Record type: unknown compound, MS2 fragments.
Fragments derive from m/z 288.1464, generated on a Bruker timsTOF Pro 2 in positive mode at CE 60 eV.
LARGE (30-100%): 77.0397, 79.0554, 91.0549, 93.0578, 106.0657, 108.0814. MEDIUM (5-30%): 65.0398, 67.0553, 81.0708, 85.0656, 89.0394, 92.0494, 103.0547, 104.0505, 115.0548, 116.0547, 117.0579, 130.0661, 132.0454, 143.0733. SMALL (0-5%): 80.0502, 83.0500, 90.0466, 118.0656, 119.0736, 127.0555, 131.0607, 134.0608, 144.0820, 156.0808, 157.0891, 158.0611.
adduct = [M+H]+
precursor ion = C14H18N5O2+
formula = C14H17N5O2
rdbe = 9
smiles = C1CC(C)OC1C(=O)Nc1cccc(Cc2nn[nH]n2)c1
